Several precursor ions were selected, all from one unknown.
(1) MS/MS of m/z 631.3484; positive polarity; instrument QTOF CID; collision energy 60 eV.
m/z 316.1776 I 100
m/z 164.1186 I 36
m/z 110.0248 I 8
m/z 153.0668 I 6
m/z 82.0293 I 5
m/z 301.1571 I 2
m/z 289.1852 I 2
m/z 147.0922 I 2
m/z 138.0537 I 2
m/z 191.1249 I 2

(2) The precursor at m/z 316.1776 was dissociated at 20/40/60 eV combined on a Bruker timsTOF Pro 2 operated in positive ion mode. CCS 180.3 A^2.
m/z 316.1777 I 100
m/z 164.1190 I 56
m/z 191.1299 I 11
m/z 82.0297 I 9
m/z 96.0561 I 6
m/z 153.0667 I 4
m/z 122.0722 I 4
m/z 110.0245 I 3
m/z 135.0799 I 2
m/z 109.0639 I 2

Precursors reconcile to 315.1706 from 631.3484 as [2M+H]+; 315.1703 from 316.1776 as [M+H]+.
- State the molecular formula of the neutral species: C16H21N5O2
- Top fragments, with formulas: from the [2M+H]+ precursor, 316.1776 C16H22N5O2+, 164.1186 C9H14N3+, 153.0668 C7H9N2O2+, 110.0248 C5H4NO2+, 82.0293 C4H4NO+
- Give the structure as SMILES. Cc1cc(C(=O)N2CCn3c(C4CCCC4)nnc3C2C)on1
